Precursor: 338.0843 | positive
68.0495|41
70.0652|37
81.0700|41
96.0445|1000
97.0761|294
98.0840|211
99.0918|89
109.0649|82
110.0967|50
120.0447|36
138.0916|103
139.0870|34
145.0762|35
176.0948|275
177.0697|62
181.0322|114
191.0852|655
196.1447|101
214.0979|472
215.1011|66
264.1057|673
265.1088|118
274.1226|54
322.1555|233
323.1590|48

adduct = [M+H]+
formula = C11H19N3O5S2
fragments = 191.0852 C7H15N2O2S+, 177.0697 C6H13N2O2S+, 99.0918 C5H11N2+, 98.0840 C5H10N2+, 97.0761 C5H9N2+, 96.0445 C5H6NO+, 70.0652 C4H8N+, 68.0495 C4H6N+
smiles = Cc1cc(CS(=O)(=O)N2CCN(S(C)(=O)=O)C(C)C2)on1
instrument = Orbitrap ID-X
collision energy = NCE 30
